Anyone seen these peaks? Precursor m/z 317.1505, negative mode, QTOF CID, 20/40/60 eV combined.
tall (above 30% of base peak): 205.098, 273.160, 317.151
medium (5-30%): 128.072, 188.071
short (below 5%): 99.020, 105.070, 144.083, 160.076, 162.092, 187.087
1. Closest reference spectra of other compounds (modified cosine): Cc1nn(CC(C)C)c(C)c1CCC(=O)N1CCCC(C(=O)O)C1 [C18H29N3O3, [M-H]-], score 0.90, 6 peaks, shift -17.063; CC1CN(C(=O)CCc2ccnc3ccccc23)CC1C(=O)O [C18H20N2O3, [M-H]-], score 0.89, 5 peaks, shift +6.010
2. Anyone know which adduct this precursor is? [M-H]-
3. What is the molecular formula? C17H22N2O4
4. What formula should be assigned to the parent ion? C17H21N2O4-
5. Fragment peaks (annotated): 273.160 C16H21N2O2-, 205.098 C11H13N2O2-, 188.071 C11H10NO2-, 162.092 C10H12NO-, 128.072 C6H10NO2-
6. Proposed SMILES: Cc1cc(C)cc(C(=O)NCC(=O)N2CC(C)C(C(=O)O)C2)c1
